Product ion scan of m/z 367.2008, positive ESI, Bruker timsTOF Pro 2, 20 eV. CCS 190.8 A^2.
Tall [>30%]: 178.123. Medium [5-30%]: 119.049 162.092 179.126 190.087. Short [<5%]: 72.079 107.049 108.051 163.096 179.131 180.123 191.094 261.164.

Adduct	[M+H]+
Formula	C22H26N2O3
Name	N-[1-(2,2-dimethyl-2,3,4,5-tetrahydro-1,4-benzoxazepin-4-yl)-1-oxopropan-2-yl]-3-methylbenzamide
Smiles	Cc1cccc(C(=O)NC(C)C(=O)N2Cc3ccccc3OC(C)(C)C2)c1
